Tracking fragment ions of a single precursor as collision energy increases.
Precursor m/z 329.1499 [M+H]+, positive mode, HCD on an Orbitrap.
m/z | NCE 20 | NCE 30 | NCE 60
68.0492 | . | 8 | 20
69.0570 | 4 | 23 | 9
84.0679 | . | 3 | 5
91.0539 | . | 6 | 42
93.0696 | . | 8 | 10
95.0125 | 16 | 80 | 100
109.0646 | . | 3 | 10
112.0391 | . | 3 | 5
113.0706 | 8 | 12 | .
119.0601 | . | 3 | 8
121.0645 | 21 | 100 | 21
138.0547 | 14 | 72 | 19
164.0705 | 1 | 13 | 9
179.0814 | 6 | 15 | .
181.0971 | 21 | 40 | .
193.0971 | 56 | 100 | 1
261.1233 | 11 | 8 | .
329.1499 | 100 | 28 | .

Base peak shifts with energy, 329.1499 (C18H21N2O4+) first, then 95.0125 (C5H3O2+) at the top of the ramp.
Formula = C18H20N2O4
Smiles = Cc1ccccc1OCC(=O)N1CCN(C(=O)c2ccco2)CC1
